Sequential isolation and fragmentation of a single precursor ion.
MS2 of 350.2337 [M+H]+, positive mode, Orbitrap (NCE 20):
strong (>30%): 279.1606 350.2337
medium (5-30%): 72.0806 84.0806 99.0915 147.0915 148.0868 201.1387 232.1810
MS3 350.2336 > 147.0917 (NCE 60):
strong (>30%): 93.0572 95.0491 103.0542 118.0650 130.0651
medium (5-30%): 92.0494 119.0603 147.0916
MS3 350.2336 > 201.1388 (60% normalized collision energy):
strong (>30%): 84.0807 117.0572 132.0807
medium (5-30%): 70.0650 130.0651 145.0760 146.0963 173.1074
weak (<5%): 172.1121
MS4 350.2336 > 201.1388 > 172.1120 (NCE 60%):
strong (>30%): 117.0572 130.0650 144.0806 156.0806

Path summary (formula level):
C21H28N5+ -(C12H17N3)-> C9H11N2+
C21H28N5+ -(C8H11N3)-> C13H17N2+ -(CH3N)-> C12H14N+
formula: C21H27N5
smiles: NCCCCN(Cc1nc2ccccc2[nH]1)C1CCCc2cccnc21
